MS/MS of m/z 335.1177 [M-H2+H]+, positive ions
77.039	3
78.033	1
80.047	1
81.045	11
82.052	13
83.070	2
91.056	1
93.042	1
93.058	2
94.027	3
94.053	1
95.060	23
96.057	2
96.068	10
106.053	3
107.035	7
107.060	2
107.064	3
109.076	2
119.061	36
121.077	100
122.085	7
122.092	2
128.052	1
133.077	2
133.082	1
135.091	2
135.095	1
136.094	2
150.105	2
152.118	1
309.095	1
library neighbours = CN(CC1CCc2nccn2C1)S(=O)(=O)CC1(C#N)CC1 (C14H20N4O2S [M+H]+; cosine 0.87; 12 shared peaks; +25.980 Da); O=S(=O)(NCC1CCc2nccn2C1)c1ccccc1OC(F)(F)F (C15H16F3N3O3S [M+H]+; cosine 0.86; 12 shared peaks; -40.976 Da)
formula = C15H20N4O3S
smiles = CCOc1ccc(S(=O)(=O)NCC2CCc3nccn3C2)cn1
instrument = Bruker timsTOF Pro 2
collision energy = 60 eV
ccs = 177.2
